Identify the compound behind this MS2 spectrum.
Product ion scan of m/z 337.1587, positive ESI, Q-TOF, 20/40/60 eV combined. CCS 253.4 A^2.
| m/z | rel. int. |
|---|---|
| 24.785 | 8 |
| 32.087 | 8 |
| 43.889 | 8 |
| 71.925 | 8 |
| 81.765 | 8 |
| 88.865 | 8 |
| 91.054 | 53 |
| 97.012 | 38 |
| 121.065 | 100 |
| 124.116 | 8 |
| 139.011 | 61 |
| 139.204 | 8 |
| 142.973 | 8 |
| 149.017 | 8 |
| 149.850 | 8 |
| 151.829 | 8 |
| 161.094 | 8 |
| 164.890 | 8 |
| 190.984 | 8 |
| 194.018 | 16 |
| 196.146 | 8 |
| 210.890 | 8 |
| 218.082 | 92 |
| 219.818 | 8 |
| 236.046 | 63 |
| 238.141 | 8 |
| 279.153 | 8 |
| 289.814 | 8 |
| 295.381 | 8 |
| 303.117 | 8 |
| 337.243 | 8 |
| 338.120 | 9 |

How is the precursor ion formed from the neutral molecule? [M+H]+
Formula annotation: C17H24N2O3S
Identify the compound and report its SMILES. COc1ccccc1CC(=O)N1CSCC1C(=O)N(C)C(C)C
